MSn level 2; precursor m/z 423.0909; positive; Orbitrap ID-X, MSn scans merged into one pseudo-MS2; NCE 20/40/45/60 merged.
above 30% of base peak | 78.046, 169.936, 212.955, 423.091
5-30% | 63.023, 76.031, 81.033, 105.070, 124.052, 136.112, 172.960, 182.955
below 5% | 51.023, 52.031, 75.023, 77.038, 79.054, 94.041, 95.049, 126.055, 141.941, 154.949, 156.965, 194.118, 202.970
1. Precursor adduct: [M+H]+
2. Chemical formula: C19H23BrN2O4
3. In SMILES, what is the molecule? COc1ccc(Br)c(C(=O)N2C3CCC2CC2(C3)CN(C)C(=O)CO2)c1
